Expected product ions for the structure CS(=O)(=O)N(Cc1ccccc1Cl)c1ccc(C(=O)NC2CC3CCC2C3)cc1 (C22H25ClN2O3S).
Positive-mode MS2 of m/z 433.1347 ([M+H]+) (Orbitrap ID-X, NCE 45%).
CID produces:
**big peaks, above 30% of base peak** 95.085 125.015 339.057
**mid-size peaks, 5-30%** 67.054 227.049 259.064 260.071
**small peaks, below 5%** 136.075
